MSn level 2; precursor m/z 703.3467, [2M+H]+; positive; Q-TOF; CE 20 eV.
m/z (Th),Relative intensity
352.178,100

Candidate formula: C19H21N5O2. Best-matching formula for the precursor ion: C38H43N10O4+. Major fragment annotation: 352.178 C19H22N5O2+.
